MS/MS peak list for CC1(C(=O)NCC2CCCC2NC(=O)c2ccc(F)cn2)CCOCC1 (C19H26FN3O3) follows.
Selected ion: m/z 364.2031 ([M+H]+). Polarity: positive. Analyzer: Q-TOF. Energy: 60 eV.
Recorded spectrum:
dominant (over 30%): m/z 81.0704 [C6H9+] / 96.0249 [C5H3FN+] / 124.0197 [C6H3FNO+] / 99.0811 [C6H11O+] / 79.0550
intermediate (5 to 30%): m/z 141.0463 [C6H6FN2O+] / 77.0391 [C6H5+] / 123.0359 [C6H4FN2+] / 69.0707 [C5H9+]
minor (up to 5%): m/z 76.0183 [C5H2N+] / 220.1267 / 114.0359
